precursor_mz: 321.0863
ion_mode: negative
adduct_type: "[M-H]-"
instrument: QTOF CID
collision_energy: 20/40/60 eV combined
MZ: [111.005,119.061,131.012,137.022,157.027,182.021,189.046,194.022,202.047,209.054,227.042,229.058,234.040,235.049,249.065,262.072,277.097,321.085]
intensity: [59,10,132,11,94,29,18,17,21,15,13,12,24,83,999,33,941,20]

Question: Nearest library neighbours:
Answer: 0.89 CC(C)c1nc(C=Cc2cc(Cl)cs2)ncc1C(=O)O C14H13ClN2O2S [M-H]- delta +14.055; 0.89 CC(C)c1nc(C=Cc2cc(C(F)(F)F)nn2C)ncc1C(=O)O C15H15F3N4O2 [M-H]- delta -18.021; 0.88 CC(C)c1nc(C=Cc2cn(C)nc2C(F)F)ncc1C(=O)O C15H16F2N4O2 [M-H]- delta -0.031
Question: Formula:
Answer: C16H13F3N2O2
Question: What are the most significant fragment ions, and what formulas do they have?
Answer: 277.097 C15H12F3N2-, 249.065 C13H8F3N2-, 235.049 C12H6F3N2-, 157.027 C8H4F3-, 131.012 C6H2F3-
Question: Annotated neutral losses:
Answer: CO2 (carbon dioxide) to 277.097
Question: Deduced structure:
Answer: CC(C)c1nc(C=Cc2cc(F)c(F)c(F)c2)ncc1C(=O)O
